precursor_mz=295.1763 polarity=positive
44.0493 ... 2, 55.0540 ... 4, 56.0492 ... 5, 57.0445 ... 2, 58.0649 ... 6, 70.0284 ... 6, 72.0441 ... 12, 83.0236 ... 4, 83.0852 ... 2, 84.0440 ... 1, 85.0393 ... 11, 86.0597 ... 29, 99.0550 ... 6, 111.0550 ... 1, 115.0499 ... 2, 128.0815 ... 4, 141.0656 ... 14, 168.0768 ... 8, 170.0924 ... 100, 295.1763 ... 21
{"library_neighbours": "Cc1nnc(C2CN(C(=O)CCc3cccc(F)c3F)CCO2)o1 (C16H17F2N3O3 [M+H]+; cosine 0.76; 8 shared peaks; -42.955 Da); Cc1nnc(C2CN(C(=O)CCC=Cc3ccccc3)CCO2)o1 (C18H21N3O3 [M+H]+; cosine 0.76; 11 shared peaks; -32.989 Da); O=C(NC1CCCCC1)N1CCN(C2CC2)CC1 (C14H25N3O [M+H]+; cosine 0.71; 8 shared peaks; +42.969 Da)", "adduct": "[M+H]+", "neutral_mass": "294.1692", "candidate_formulas": "C12H24F2N4S (+0.2 ppm), C14H22N4O3 (-0.6 ppm), C8H23N8O2P (+2.9 ppm), C13H26O7 (+4.0 ppm), C11H23FN4O4 (-4.5 ppm); 7 CHNOPSFCl formulas within 5 ppm", "formula": "C14H22N4O3", "precursor_ion": "C14H23N4O3+", "fragments": "170.0924 C7H12N3O2+, 141.0656 C6H9N2O2+, 86.0597 C4H8NO+", "smiles": "C1CCCC1CNC(=O)N1CCOC(c2nnc(C)o2)C1", "instrument": "Orbitrap ID-X", "collision_energy": "merged NCE 20/30/60"}
